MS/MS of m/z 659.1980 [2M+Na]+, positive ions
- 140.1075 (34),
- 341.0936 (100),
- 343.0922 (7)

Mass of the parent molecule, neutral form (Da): 318.1038. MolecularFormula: C16H18N2O3S. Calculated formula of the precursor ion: C32H36N4NaO6S2+. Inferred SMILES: O=C(OCCN1CCCCCC1=O)c1cnc2ccsc2c1. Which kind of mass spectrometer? Bruker timsTOF Pro 2. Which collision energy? 40 eV. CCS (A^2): 250.3.
